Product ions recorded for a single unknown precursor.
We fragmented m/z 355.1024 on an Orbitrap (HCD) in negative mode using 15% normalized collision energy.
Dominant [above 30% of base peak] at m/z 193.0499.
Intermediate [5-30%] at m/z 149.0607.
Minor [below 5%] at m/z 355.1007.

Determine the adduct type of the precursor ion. [M-H]-
neutral_monoisotopic_mass: 356.1107
Composition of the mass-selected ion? C16H19O9-
Can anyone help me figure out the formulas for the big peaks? 193.0499 C10H9O4-; 149.0607 C9H9O2-
Calculated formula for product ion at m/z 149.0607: C9H9O2-
Which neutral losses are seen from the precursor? C6H10O5 (an anhydrohexose) to 193.0499
Provide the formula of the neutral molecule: C16H20O9
What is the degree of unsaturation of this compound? 7
Compound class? Organic oxygen compounds > Organooxygen compounds > Carbohydrates and carbohydrate conjugates
Substructures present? carboxylic acid, alcohol, methoxy, glycoside, benzene ring
Compound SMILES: COc1ccc(C=CC(=O)O)c(OC2OC(CO)C(O)C(O)C2O)c1
From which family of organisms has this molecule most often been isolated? Asteraceae
